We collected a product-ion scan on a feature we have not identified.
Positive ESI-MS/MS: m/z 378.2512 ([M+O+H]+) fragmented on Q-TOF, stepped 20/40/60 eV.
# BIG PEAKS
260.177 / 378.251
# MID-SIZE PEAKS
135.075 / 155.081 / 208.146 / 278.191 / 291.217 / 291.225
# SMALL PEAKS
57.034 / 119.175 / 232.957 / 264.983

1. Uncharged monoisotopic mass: 361.2478
2. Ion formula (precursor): C19H32N5O3+
3. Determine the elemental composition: C19H31N5O2
4. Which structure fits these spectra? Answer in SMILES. COCc1cc(N2CCC(N3CCCNC3=O)CC2)nc(C(C)(C)C)n1
5. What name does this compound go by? 1-{1-[2-tert-butyl-6-(methoxymethyl)pyrimidin-4-yl]piperidin-4-yl}-1,3-diazinan-2-one
